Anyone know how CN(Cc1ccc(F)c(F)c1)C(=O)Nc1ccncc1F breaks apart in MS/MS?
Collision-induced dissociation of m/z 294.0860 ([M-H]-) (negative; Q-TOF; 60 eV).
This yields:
MAJOR, 30-100% | 93.0149, 113.0215
MODERATE, 5-30% | 73.0105, 73.0077, 111.0365, 119.0247
MINOR, 0-5% | 89.0140, 137.0145, 152.0337
Collision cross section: 164.3
